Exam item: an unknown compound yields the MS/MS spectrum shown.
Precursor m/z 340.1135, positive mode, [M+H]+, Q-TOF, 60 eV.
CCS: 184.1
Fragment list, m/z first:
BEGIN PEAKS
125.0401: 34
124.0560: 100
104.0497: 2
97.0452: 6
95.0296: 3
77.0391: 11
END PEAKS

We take [M+H]+, so the intact neutral weighs 340.1135 - 1.0073 = 339.1062 Da.
Mass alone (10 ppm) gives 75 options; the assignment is C15H18FN3O3S, error +2.8 ppm, RDBE 8.
Fragment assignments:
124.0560 C7H7FN+, loss of C8H12N2O3S
97.0452 C6H6F+, loss of C9H13N3O3S
95.0296 C6H4F+, loss of C9H15N3O3S
77.0391 C6H5+, loss of C9H14FN3O3S; phenyl
Bond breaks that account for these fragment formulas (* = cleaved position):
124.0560 *NCc1ccc(*)cc1F
97.0452 *c1ccc(*)c(F)c1
95.0296 *c1ccc(*)c(F)c1
Solution: 3-fluoro-4-({[(4,5,6,7-tetrahydro-1,2-benzoxazol-3-yl)methyl]amino}methyl)benzene-1-sulfonamide (C15H18FN3O3S), SMILES NS(=O)(=O)c1ccc(CNCc2noc3c2CCCC3)c(F)c1.
